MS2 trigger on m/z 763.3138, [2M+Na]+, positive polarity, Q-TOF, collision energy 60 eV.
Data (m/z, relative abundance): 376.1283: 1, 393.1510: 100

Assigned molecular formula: C17H21F3N4O2.
